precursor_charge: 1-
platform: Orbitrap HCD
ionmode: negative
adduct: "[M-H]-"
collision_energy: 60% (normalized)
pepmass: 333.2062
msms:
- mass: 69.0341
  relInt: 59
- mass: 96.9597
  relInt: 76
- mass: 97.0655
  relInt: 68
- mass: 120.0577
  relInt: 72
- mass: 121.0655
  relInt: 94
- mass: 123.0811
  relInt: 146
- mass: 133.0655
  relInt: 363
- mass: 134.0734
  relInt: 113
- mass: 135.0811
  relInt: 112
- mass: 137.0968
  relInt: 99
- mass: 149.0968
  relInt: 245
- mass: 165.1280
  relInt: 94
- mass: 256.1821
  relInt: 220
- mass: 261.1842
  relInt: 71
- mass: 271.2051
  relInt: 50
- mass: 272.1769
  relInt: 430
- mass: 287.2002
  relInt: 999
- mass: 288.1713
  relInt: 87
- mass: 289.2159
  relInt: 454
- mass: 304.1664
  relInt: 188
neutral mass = 334.2144
precursor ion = C20H29O4-
fragments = 289.2159 C19H29O2-, 287.2002 C19H27O2-, 272.1769 C18H24O2-, 149.0968 C10H13O-, 133.0655 C9H9O-
neutral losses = CO2 (carbon dioxide) to 289.2159, CH2O2 (formic acid (or H2O + CO)) to 287.2002
formula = C20H30O4
rdbe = 6
class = Organoheterocyclic compounds / Naphthofurans
groups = lactone; alcohol
smiles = CC1C2=CC(=O)OC2(O)CC2C1CCC1C(C)(C)CCC(O)C21C
